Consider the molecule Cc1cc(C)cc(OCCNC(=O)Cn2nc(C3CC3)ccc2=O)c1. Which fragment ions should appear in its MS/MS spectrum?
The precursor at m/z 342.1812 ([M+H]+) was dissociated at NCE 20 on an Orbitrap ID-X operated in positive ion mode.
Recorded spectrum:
#1 "177.0656","100" (C9H9N2O2+)
#2 "149.0706","16" (C8H9N2O+)
#3 "220.1081","5" (C11H14N3O2+)
